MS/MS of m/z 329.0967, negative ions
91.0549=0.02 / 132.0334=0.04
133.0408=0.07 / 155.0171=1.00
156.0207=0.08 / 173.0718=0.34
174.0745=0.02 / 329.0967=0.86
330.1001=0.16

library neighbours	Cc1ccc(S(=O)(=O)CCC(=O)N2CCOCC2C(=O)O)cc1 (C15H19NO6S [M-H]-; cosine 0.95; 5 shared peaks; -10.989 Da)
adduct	[M-H]-
neutral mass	330.1038
formula	C17H18N2O3S
precursor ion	C17H17N2O3S-
fragments	173.0718 C10H9N2O-, 155.0171 C7H7O2S-, 133.0408 C7H5N2O-, 132.0334 C7H4N2O-
rdbe	10
smiles	Cc1ccc(S(=O)(=O)CCCn2ccc(C)c(C#N)c2=O)cc1
instrument	Bruker timsTOF Pro 2
collision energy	20 eV
ccs	167.1
